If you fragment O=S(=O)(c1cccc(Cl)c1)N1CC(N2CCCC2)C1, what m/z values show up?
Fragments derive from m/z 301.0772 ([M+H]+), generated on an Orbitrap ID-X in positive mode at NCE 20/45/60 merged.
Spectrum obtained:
mz[55.0539]=2 C4H7+, mz[56.0492]=4 C3H6N+, mz[69.0569]=3 C4H7N+, mz[70.0648]=2 C4H8N+, mz[84.0804]=22 C5H10N+, mz[96.0804]=3 C6H10N+, mz[97.0882]=5 C6H11N+, mz[98.0960]=20 C6H12N+, mz[110.0960]=38 C7H12N+, mz[129.0098]=28, mz[139.0055]=33, mz[174.9614]=24 C6H4ClO2S+, mz[230.0036]=2 C9H9ClNO2S+, mz[301.0771]=100 C13H18ClN2O2S+
